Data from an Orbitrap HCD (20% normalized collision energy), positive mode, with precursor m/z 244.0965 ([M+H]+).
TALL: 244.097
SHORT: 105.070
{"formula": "C14H13NO3", "groups": "carboxylic acid; benzene ring; pyridine", "smiles": "Cc1ccc(-n2cc(C(=O)O)ccc2=O)cc1C"}
